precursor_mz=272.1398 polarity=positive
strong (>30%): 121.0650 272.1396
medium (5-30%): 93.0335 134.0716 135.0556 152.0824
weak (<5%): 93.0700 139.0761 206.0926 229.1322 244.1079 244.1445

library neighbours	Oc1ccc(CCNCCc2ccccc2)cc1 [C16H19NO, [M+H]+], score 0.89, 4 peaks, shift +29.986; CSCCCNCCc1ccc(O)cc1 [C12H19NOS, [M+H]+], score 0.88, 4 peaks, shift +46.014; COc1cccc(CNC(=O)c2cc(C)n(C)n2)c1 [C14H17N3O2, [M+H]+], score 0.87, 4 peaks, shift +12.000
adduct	[M+H-H2O]+
formula	C15H19N3O3
smiles	O=C(NC1C2CCC(C2)C1C(=O)O)c1cc2n(n1)CCC2
instrument	Bruker timsTOF Pro 2
collision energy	20 eV
ccs	161.7
